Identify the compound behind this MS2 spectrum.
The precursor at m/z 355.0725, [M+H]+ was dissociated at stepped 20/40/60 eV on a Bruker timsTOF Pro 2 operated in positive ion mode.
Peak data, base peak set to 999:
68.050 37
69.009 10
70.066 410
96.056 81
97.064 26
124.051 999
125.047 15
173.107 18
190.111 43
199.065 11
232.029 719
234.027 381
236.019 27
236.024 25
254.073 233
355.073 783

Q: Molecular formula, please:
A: C15H16Cl2N4O2
Q: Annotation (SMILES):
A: c1cc(Cl)c(Cl)cc1OC1CCN(C(=O)Nc2ccn(C)n2)C1
